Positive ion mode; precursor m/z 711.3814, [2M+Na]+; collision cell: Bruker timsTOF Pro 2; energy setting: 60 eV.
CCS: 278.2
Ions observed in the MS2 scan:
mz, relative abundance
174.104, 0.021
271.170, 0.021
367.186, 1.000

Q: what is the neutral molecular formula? C17H24N6O2. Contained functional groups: amide, lactam, pyrazole. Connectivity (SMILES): Cc1[nH]nc(C(=O)NCC2CCC(=O)N(C)C2c2cnn(C)c2)c1C.
